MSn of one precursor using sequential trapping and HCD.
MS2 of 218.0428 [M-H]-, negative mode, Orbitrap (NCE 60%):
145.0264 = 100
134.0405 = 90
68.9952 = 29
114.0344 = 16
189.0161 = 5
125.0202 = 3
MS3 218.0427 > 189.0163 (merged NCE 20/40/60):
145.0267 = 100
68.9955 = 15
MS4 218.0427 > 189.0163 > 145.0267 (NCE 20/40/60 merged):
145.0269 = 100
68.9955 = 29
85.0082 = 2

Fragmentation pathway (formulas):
C9H7F3NO2- -(CH3N)-> C8H4F3O2- -(CO2)-> C7H4F3-
1. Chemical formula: C9H8F3NO2
2. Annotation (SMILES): c1ccc(C(F)(F)F)c(NCC(=O)O)c1
